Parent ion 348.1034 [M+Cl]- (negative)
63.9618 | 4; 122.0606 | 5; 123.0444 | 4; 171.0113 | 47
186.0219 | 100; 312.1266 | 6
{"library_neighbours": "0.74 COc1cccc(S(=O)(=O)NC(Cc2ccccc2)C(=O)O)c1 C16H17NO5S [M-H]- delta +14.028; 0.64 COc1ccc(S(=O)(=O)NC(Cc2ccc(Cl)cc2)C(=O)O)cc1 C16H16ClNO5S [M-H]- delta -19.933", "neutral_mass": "313.1348", "formula": "C15H23NO4S", "groups": "alcohol; methoxy; sulfonamide; benzene ring", "smiles": "COc1cccc(S(=O)(=O)NCC(O)C2CCCCC2)c1", "instrument": "Orbitrap ID-X", "collision_energy": "NCE 60%"}
